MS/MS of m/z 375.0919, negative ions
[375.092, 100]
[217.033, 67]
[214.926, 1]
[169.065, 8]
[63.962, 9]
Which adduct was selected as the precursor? [M-H]-
If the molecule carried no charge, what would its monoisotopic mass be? 376.0994
Formula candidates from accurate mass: C12H17F5N4O2S (-0.2 ppm), C20H16N4O2S (-0.6 ppm), C20H22ClO3P (-0.9 ppm), C13H21F4N2O2PS (-1.5 ppm), C13H13FN10OS (+3.5 ppm); 71 CHNOPSFCl formulas within 5 ppm
Based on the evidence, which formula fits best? C20H16N4O2S
Identify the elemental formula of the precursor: C20H15N4O2S-
Report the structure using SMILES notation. O=S(=O)(Nc1cc(-c2cccnc2)[nH]n1)c1cccc(-c2ccccc2)c1
Which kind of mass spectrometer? Orbitrap ID-X
CE: stepped or merged NCE 20/45/60
